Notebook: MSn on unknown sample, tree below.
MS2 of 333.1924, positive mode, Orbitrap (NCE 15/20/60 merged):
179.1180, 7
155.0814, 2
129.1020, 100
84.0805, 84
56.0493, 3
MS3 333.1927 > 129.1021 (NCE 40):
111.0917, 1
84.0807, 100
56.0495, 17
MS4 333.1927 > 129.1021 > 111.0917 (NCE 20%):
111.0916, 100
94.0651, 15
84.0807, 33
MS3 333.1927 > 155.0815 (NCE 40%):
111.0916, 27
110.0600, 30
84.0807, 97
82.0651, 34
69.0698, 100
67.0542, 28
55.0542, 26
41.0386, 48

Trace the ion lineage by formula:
C17H25N4O3+ -(C11H12N2O2)-> C6H13N2O+ -(H2O)-> C6H11N2+
C17H25N4O3+ -(C10H14N2O)-> C7H11N2O2+
What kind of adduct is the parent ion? [M+H]+. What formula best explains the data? C17H24N4O3. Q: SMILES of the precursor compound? CN(C)C(=O)c1ccc(CNC(=O)NC2CCCCNC2=O)cc1.
